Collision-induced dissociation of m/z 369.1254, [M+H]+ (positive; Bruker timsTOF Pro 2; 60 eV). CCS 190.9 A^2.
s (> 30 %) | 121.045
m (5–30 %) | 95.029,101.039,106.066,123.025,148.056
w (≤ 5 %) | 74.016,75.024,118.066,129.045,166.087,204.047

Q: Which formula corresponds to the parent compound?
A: C20H17FN2O4
Q: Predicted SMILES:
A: O=C(O)CCc1ccc(NC(=O)Cc2coc(-c3ccc(F)cc3)n2)cc1
